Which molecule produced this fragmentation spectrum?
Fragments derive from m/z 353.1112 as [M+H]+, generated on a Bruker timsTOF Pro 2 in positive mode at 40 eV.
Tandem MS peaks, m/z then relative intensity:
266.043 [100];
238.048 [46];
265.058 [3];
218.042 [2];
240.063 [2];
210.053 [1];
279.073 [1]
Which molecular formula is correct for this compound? C17H15F3N2O3
Output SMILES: O=C(NC1CCOC1)c1ccc(Oc2ccc(C(F)(F)F)cn2)cc1
